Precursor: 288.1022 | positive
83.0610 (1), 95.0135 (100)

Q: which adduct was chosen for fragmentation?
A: [M+H]+
Q: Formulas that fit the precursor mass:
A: C11H17N3O4S (+3.3 ppm), C9H14FN7OS (-5.3 ppm), C12H10FN7O (+6.4 ppm); 35 CHNOPSFCl formulas within 10 ppm
Q: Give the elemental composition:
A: C11H17N3O4S
Q: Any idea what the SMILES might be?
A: C1CN(S(=O)(=O)N(C)C)CCN1C(=O)c1ccco1
Q: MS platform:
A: Bruker timsTOF Pro 2
Q: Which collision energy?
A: 60 eV
Q: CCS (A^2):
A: 158.2
